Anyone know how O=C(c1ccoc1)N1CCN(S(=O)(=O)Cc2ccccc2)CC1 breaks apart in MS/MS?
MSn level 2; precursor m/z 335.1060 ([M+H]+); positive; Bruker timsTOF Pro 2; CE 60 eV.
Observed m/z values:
- small: 127.054, 128.062, 129.071
- medium: 65.038, 95.013
- large: 91.054
CCS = 171.0
